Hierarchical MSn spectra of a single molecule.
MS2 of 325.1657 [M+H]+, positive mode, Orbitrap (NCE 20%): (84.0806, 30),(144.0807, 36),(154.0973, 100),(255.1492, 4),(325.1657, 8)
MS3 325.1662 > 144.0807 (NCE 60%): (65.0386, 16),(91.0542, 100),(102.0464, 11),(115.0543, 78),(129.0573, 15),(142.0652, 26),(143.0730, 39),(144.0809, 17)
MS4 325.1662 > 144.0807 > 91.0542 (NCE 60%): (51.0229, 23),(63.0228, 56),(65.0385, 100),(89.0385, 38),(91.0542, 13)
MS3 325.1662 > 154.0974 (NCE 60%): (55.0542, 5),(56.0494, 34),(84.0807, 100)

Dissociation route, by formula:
C18H21N4O2+ -(C8H11N3O2)-> C10H10N+ -(C3H3N)-> C7H7+
C18H21N4O2+ -(C11H9NO)-> C7H12N3O+
- Which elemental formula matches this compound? C18H20N4O2
- Predicted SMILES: Cc1cccc2c(CC(=O)N3CCCCC3c3ncon3)c[nH]c12
- Name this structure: 2-(7-methyl-1H-indol-3-yl)-1-[2-(1,2,4-oxadiazol-3-yl)piperidin-1-yl]ethan-1-one
